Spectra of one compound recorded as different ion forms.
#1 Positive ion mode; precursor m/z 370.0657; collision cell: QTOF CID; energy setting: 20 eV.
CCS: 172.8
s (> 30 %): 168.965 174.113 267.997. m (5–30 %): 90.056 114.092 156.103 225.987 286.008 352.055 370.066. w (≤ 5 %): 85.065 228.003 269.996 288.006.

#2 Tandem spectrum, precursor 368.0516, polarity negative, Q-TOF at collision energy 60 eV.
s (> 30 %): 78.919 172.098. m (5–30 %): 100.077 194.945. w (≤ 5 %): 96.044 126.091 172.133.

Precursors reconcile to 369.0584 from 370.0657 as [M+H]+; 369.0589 from 368.0516 as [M-H]-.
- Formula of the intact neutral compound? C16H20BrNO4
- Can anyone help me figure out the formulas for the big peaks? from the [M-H]- precursor, 194.945 C8H4BrO-, 172.098 C8H14NO3-, 100.077 C5H10NO-, 78.919 Br-
- Give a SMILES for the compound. O=C(O)CCN(C(=O)Cc1ccccc1Br)C1CCOCC1
